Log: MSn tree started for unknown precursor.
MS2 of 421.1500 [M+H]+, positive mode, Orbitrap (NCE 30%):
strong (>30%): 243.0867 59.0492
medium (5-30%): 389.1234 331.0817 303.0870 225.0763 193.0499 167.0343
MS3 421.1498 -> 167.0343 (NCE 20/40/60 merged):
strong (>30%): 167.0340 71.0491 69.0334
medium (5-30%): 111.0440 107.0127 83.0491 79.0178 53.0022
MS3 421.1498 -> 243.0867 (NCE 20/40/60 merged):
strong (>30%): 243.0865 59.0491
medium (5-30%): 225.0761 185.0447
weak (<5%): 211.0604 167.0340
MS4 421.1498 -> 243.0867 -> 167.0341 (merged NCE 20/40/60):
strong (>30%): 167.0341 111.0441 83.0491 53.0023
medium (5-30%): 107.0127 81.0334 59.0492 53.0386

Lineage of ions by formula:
C21H25O9+ -(C13H18O5)-> C8H7O4+
formula	C21H24O9
smiles	COC(=O)c1cc(OC)cc(OC)c1C(=O)c1coc(CC(C)OC)c(OC)c1=O
name	methyl 3,5-dimethoxy-2-[5-methoxy-6-(2-methoxypropyl)-4-oxopyran-3-carbonyl]benzoate
